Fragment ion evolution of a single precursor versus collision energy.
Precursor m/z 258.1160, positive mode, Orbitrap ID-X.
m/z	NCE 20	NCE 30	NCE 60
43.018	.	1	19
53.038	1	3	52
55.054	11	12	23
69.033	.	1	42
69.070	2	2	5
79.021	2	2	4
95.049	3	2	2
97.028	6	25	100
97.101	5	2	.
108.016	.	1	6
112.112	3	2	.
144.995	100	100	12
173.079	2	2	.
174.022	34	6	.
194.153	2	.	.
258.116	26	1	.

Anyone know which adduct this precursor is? [M+H]+
Top-ranked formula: C12H19NO3S
Any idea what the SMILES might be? C(C)C1(CC)CN(S(=O)(=O)c2ccc(C)o2)C1
